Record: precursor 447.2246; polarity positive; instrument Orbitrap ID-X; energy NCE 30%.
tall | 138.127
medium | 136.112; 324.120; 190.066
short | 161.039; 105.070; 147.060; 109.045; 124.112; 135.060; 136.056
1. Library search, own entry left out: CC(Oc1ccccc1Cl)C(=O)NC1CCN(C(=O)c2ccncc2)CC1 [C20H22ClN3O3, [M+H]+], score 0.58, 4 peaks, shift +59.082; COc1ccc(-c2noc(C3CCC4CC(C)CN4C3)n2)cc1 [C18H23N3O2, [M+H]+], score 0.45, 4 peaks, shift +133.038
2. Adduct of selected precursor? [M+H-H2O]+
3. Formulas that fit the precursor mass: C28H30F2N2O2 (+0.8 ppm), C25H34ClF5 (+2.1 ppm), C21H37ClN2O7 (-2.2 ppm); 91 CHNOPSFCl formulas within 5 ppm
4. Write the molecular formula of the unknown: C28H30F2N2O2
5. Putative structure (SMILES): CC1(C)C=C(CN2CC(=Cc3ccc(F)cc3)C(=O)C(=Cc3ccc(F)cc3)C2)C(C)(C)N1O
